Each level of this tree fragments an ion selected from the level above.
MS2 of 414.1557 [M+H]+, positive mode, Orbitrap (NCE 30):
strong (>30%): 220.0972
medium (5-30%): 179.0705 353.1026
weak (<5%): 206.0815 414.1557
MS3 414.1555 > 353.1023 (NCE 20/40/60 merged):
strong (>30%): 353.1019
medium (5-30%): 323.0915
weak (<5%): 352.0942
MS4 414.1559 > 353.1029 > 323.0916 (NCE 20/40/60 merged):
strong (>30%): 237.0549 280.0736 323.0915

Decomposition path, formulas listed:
C22H24NO7+ -(C2H7NO)-> C20H17O6+ -(CH2O)-> C19H15O5+
{"formula": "C22H23NO7", "class": "Alkaloids and derivatives / Phthalide isoquinolines", "name": "noscapine", "smiles": "COc1ccc2c(c1OC)C(=O)OC2C1c2c(cc3c(c2OC)OCO3)CCN1C"}
